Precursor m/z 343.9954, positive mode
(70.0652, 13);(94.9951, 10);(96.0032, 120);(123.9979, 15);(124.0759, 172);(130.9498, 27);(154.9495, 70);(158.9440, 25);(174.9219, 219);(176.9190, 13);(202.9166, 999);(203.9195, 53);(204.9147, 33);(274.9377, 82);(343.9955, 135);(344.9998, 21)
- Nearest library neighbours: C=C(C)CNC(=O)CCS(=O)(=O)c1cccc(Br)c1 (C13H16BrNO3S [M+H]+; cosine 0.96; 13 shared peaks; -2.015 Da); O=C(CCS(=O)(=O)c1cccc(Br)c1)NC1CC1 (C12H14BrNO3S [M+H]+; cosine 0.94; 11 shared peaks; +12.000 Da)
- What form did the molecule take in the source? [M+H]+
- Neutral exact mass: 342.9878
- Formula: C13H14BrNO3S
- Structure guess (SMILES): C#CCN(C)C(=O)CCS(=O)(=O)c1cccc(Br)c1
- Instrument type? Bruker timsTOF Pro 2
- Collision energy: 20/40/60 eV combined
- CCS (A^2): 169.7
